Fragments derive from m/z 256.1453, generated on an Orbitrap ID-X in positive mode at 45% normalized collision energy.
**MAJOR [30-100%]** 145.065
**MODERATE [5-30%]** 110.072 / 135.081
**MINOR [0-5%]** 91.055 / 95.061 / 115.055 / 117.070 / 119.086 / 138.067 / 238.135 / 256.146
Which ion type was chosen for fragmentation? [M+H]+
What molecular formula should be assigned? C15H17N3O
Connectivity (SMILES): Cc1n[nH]c(C)c1NC(=O)c1ccc2c(c1)CCC2
